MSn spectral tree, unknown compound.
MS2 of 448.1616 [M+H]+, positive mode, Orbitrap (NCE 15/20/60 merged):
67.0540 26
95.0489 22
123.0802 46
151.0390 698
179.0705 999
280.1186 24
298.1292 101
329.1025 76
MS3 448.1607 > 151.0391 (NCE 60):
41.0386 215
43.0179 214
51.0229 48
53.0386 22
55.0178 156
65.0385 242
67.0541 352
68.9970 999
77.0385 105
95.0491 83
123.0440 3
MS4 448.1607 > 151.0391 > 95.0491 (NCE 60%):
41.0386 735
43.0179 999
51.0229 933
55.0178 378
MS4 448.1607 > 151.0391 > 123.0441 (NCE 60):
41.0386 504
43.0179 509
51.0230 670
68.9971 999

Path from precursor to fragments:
C22H26NO9+ -(C14H19NO6)-> C8H7O3+ -(C2O2)-> C6H7O+
C22H26NO9+ -(C14H19NO6)-> C8H7O3+ -(CO)-> C7H7O2+
formula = C22H25NO9
smiles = Cc1cc(OC(=O)c2c(C)c(C)c(O)c(C)c2O)cc(O)c1C(=O)NC(C(=O)O)C(C)O
name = 2-[[4-(2,4-dihydroxy-3,5,6-trimethylbenzoyl)oxy-2-hydroxy-6-methylbenzoyl]amino]-3-hydroxybutanoic acid
